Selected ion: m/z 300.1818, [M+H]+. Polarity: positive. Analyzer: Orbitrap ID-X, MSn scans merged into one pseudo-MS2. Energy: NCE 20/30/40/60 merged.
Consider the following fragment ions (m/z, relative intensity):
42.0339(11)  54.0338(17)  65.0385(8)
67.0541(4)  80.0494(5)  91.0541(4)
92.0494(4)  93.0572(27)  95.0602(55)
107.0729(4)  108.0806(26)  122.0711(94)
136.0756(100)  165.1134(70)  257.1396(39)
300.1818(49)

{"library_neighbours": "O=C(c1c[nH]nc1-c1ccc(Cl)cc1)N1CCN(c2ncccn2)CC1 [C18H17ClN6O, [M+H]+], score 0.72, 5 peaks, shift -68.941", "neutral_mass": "299.1746", "formula": "C16H21N5O", "smiles": "Cc1cc(C)c(CNc2ncnc3c2CN(C)CC3)c(=O)[nH]1"}
